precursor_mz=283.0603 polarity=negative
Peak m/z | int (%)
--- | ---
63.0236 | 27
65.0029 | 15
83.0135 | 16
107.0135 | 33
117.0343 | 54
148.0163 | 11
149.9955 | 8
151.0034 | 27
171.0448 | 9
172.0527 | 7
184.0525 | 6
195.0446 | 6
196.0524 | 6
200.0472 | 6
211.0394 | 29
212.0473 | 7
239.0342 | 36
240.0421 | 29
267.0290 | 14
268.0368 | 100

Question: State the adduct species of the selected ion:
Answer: [M-H]-
Question: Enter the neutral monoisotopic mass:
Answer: 284.0685
Question: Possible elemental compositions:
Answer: C9H15ClF2N4S (+0.6 ppm), C9H9FN6O4 (+2.3 ppm), C16H12O5 (-3.2 ppm); 22 CHNOPSFCl formulas within 5 ppm
Question: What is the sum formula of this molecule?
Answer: C16H12O5
Question: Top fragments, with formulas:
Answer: 268.0368 C15H8O5-, 240.0421 C14H8O4-, 239.0342 C14H7O4-, 151.0034 C7H3O4-, 117.0343 C8H5O-
Question: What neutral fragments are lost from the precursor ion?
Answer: CH3 (a methyl radical) to 268.0368
Question: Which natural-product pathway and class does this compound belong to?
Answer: Shikimates and Phenylpropanoids; Flavonoids; Flavones
Question: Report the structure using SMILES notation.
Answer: O(C)c1cc(O)c2c(=O)cc(-c3ccc(O)cc3)oc2c1
Question: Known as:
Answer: Genkwanin
Question: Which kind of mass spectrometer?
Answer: Orbitrap ID-X
Question: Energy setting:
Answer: NCE 60%
